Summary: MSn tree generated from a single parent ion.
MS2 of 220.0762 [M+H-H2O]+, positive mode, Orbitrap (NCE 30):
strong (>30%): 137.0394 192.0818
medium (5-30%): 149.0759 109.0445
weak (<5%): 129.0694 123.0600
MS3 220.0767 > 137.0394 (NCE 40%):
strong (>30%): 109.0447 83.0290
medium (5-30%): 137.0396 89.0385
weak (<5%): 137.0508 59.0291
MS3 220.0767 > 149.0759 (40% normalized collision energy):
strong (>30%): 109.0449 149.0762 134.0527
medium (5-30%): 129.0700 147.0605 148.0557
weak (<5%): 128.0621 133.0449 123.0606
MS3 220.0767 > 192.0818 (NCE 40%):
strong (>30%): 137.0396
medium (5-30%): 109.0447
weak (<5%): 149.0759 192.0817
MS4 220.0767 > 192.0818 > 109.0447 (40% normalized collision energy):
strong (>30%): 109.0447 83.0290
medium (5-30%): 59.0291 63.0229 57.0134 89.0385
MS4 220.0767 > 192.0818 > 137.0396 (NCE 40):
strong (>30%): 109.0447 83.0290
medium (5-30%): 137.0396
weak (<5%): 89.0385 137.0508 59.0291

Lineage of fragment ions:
C12H11FNO2+ -(C4H5NO)-> C8H6FO+
C12H11FNO2+ -(CO)-> C11H11FNO+ -(C4H5NO)-> C7H6F+
C12H11FNO2+ -(CO)-> C11H11FNO+ -(C3H5N)-> C8H6FO+
{"formula": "C12H12FNO3", "smiles": "Cc1ccc(F)c(C(=O)NC2(C(=O)O)CC2)c1"}
